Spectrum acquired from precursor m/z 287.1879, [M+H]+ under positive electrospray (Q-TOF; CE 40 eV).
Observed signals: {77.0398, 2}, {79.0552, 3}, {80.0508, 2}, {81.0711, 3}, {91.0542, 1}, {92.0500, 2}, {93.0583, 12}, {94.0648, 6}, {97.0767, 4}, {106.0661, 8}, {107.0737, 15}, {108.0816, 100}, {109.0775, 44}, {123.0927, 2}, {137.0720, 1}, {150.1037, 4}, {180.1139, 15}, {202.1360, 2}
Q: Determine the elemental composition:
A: C16H22N4O
Q: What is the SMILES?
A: Cc1cncc(CN2CCOCC2c2c(C)n[nH]c2C)c1
